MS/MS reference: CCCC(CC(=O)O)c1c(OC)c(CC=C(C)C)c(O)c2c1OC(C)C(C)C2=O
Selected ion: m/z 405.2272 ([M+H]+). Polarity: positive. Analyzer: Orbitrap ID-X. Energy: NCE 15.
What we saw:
        m/z intensidade
   317.1387        0.02
   331.1542        0.03
   345.2062        0.09
   349.1647        1.00
   387.2173        0.12
